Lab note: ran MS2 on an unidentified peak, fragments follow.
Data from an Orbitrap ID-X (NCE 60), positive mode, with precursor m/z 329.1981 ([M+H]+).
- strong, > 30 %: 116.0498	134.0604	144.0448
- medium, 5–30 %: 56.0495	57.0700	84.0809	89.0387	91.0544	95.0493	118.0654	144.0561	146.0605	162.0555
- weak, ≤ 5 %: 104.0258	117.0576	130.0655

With [M+H]+ as the ion type, we get M = 329.1981 - 1.0073 = 328.1908.
A 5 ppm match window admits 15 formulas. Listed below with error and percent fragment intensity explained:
C11H24N10S +0.6 ppm, 53%
C15H25FN4O3 -0.7 ppm, 44%
C16H29N2O3P -2.3 ppm, 44%
C18H24N4O2 +2.7 ppm, 100%
Only C18H24N4O2 explains m/z 134.0604, assigning it to C8H8NO+; C11H24N10S does not.
The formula C18H24N4O2 best accounts for the observed fragments, at +2.7 ppm and RDBE 9.
Fragment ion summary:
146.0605 C9H8NO+, loss of C9H17N3O
144.0448 C9H6NO+, loss of C9H19N3O
134.0604 C8H8NO+, loss of C10H17N3O
118.0654 C8H8N+, loss of C10H17N3O2
116.0498 C8H6N+, loss of C10H19N3O2
89.0387 C7H5+, loss of C11H20N4O2
57.0700 C4H9+, loss of C14H16N4O2; butyl cation
Substructure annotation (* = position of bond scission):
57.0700 *CC(C)C
Match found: C18H24N4O2 / CC(C)COC1CCN(C(=O)c2ccccc2-n2ccnn2)CC1
